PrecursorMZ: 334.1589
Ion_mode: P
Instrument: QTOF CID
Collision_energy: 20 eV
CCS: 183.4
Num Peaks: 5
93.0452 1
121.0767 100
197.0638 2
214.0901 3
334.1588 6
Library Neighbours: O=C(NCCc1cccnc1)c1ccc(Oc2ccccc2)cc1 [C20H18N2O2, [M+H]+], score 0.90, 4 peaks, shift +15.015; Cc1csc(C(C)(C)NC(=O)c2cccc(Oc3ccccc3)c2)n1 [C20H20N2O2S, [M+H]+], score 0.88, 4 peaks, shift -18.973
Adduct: [M+H]+
Candidate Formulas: C17H23N3O2S (+1.6 ppm), C10H20FN9OS (+6.2 ppm), C14H27N3O2S2 (-8.5 ppm); 45 CHNOPSFCl formulas within 10 ppm
Formula: C17H23N3O2S
Fragments: 214.0901 C10H16NO2S+; 121.0767 C7H9N2+
Smiles: CCC(C)c1ccc(S(=O)(=O)NC(C)c2nccnc2C)cc1
